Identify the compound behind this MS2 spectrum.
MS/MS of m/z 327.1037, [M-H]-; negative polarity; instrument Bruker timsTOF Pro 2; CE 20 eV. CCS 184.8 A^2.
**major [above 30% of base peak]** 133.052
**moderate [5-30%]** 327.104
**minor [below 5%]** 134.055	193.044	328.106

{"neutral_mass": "328.1106", "precursor_ion": "C15H15N6OS-", "formula": "C15H16N6OS", "smiles": "C(=O)(Nc1nnc2ccccn12)NC(c1nc(C)cs1)C1CC1", "name": "3-[cyclopropyl(4-methyl-1,3-thiazol-2-yl)methyl]-1-{[1,2,4]triazolo[4,3-a]pyridin-3-yl}urea"}
